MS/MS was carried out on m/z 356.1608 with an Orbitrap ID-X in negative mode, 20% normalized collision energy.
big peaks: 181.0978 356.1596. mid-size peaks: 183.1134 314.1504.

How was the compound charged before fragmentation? [M-H]-. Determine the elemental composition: C19H23N3O4. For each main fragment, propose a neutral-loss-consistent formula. 314.1504 C17H20N3O3-; 183.1134 C9H15N2O2-; 181.0978 C9H13N2O2-. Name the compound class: Pyrroloindoles. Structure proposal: N1C(=O)C2CC3(O)c4ccccc4N(C(C)=O)C3N2C(=O)C1CC(C)C. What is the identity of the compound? Protubonine A.
